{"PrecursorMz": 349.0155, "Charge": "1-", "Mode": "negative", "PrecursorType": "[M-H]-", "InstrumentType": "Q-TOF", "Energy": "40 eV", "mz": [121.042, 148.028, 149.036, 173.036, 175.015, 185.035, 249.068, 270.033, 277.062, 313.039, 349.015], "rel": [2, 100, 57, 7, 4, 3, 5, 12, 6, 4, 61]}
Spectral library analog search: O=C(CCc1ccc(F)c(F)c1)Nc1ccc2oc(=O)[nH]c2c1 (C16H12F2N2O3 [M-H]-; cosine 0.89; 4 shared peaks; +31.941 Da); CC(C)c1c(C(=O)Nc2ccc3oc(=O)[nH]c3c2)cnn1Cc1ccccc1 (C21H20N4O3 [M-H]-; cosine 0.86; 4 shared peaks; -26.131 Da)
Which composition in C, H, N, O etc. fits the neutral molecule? C16H12Cl2N2O3
What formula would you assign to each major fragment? 277.062 C16H9N2O3-, 249.068 C15H9N2O2-, 173.036 C9H5N2O2-, 149.036 C7H5N2O2-, 148.028 C7H4N2O2-
Give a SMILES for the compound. O=C(CCc1cccc(Cl)c1Cl)Nc1ccc2oc(=O)[nH]c2c1
